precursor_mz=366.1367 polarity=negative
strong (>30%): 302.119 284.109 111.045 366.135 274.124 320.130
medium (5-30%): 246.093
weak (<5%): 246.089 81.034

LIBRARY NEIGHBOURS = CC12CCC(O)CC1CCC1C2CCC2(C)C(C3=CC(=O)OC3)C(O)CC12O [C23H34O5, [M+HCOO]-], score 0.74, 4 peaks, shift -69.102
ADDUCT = [M+HCOO]-
CANDIDATE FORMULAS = C8H22F2N5O4P (+2.3 ppm), C17H20FNO4 (+2.7 ppm), C15H22F3NOS (+3.4 ppm), C18H21F2NS (+6.9 ppm), C14H24FNO4S (-7.8 ppm); 34 CHNOPSFCl formulas within 10 ppm
FORMULA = C17H20FNO4
NEUTRAL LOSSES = CH2O2 (formic acid from the adduct) to 320.130
GROUPS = amide, alcohol, benzene ring, aryl fluoride
SMILES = O=C(NC1CC(c2ccccc2F)C1)C1=CC(O)C(O)C(O)C1
INSTRUMENT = Bruker timsTOF Pro 2
COLLISION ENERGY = 20 eV
CCS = 188.9
